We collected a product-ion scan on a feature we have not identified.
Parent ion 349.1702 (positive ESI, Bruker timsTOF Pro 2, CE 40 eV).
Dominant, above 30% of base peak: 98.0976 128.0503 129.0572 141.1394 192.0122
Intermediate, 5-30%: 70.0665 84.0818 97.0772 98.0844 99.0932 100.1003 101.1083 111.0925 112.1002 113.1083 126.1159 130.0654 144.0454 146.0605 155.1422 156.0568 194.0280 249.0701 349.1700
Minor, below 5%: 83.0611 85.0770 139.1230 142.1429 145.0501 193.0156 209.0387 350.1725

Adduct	[M+H]+
Formula	C17H24N4O2S
Smiles	CC(CN1CCN(C)CC1)NS(=O)(=O)c1cccc2cnccc12
